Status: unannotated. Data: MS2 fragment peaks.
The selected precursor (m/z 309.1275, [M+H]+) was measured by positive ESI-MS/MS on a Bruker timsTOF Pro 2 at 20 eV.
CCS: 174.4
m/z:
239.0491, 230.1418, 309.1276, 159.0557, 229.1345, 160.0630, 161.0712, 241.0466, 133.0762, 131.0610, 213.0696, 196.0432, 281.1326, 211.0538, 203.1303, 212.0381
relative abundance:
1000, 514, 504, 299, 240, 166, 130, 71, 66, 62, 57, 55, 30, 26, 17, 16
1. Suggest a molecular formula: C15H20N2O3S
2. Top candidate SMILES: CC(C(=O)Nc1cccc2c1CCN2S(C)(=O)=O)C1CC1
3. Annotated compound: 2-cyclopropyl-N-(1-methanesulfonyl-2,3-dihydro-1H-indol-4-yl)propanamide
